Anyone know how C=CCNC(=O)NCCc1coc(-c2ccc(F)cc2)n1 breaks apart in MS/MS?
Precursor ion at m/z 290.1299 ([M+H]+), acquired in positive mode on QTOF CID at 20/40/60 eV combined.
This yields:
> 30 %: 123.0246 / 178.0672 / 233.0728 | 5–30 %: 95.0298 / 122.0409 / 135.0612 / 190.0671 / 207.0935
